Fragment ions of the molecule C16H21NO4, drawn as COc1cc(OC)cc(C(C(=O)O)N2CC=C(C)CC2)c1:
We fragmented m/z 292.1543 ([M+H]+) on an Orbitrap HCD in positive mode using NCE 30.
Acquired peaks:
98.0965 2
138.0677 3
139.0756 2
148.0758 6
151.0756 3
153.0911 16
178.0865 29
179.0706 6
180.1022 100
195.0655 12
219.1384 6
224.0922 6
